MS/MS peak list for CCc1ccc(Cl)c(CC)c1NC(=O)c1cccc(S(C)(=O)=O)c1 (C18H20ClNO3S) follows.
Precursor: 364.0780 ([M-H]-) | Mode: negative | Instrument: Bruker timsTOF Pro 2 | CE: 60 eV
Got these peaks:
63.9627, int 0.30 = O2S-
78.9857, int 1.00 = CH3O2S-
92.0265, int 0.16
139.9934, int 0.07
193.0305, int 0.03
267.0844, int 0.03
